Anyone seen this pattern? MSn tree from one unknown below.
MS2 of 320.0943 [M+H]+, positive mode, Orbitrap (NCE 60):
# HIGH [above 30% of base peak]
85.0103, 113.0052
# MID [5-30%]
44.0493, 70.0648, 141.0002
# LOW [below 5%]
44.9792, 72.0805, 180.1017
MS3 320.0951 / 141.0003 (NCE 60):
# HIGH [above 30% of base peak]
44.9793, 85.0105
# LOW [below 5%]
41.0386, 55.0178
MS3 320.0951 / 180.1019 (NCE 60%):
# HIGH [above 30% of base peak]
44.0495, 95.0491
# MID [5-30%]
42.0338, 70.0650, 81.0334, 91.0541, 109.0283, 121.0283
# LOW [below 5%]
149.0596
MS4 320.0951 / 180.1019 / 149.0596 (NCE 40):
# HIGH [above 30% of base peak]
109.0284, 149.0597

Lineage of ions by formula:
C16H18NO4S+, minus C10H13NO2 gives C6H5O2S+
C16H18NO4S+, minus C6H4O2S gives C10H14NO2+, minus CH5N gives C9H9O2+
Q: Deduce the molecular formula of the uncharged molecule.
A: C16H17NO4S
Q: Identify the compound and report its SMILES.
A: CN(CC1COc2ccccc2O1)C(C(=O)O)c1ccsc1
